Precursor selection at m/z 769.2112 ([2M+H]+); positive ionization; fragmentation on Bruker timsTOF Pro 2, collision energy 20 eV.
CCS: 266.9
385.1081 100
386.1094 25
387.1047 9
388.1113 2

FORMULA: C17H16N6O3S
PRECURSOR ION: C34H33N12O6S2+
RDBE: 13
